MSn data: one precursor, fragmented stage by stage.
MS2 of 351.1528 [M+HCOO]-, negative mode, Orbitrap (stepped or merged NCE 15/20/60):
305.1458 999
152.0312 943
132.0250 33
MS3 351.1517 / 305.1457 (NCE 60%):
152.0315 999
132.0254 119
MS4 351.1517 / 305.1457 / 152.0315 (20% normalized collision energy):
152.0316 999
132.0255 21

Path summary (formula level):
C18H21F2N2O3-, minus CH2O2 gives C17H19F2N2O-, minus C9H15NO gives C8H4F2N-
formula	C17H20F2N2O
smiles	CC1(C)CCC(NC(=O)c2cc3c(F)cc(F)cc3[nH]2)CC1
